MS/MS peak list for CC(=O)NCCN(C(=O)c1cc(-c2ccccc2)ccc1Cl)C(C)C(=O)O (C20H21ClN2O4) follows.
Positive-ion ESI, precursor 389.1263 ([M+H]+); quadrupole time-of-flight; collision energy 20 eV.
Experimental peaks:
<5%: 116.0713 [C5H10NO2+], 299.0948 [C17H16ClN2O+], 329.1051 [C18H18ClN2O2+]. 5-30%: 86.0609 [C4H8NO+], 111.0924 [C6H11N2+], 157.0981 [C7H13N2O2+], 330.0894 [C18H17ClNO3+], 371.1167 [C20H20ClN2O3+], 389.1256 [C20H22ClN2O4+]. >30%: 129.1033 [C6H13N2O+], 215.0265 [C13H8ClO+], 343.1221 [C19H20ClN2O2+].
